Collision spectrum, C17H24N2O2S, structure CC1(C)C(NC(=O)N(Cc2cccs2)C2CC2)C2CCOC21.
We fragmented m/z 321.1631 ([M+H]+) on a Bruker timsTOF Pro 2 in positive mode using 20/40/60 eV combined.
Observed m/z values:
70.0654;5%
97.0110;100%
154.0692;10%
237.1623;2%
321.1635;6%
